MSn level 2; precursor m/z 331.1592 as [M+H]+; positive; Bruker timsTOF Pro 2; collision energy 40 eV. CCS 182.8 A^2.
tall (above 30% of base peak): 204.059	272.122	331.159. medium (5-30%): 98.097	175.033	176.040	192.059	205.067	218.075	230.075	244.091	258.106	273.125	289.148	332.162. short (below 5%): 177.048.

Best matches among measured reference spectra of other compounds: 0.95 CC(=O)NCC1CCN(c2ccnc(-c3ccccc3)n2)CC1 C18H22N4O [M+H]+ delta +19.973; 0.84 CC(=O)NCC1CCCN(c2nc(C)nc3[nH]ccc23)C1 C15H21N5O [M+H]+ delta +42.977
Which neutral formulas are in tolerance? C17H22N4OS (+1.5 ppm), C15H24FN2O3P (+3.2 ppm), C15H27N2O2PS (-3.5 ppm); 45 CHNOPSFCl formulas within 10 ppm
Formula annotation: C17H22N4OS
Peak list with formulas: 289.148 C15H21N4S+, 272.122 C15H18N3S+, 204.059 C10H10N3S+
Any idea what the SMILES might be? CC(=O)NCC1CCN(c2cc(C)nc(-c3cccs3)n2)CC1
What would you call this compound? N-({1-[6-methyl-2-(thiophen-2-yl)pyrimidin-4-yl]piperidin-4-yl}methyl)acetamide
